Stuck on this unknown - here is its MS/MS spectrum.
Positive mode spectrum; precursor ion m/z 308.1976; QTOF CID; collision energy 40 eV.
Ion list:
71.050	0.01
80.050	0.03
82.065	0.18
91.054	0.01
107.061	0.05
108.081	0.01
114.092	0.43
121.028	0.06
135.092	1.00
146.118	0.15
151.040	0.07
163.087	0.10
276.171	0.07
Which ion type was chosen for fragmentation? [M+H]+
What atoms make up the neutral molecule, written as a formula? C16H25N3O3
Identified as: 1-[(2S,4S)-4-methoxy-2-(methoxymethyl)pyrrolidin-1-yl]-2-(4,5,6,7-tetrahydro-1H-indazol-3-yl)ethan-1-one
Best-matching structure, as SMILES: c12c(CC(=O)N3CC(OC)CC3COC)n[nH]c1CCCC2
